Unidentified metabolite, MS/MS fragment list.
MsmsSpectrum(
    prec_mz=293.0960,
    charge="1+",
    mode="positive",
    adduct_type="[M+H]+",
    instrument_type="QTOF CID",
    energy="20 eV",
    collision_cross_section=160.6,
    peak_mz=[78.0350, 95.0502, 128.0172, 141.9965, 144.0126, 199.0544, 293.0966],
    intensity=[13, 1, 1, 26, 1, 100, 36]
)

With [M+H]+ as the ion type, we get M = 293.0960 - 1.0073 = 292.0887.
46 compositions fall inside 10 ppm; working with C14H16N2O3S (+1.9 ppm; RDBE 8).
Annotated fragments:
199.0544 C8H11N2O2S+, loss of C6H6O
141.9965 C5H4NO2S+, loss of C9H13NO
78.0350 C5H4N+, loss of C9H13NO3S
Portions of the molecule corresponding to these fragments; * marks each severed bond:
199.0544 *C(C)CNS(=O)(=O)c1cccnc1
141.9965 *S(=O)(=O)c1cccnc1
78.0350 *c1cccnc1
Candidate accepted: CC(CNS(=O)(=O)c1cccnc1)Oc1ccccc1, C14H16N2O3S.
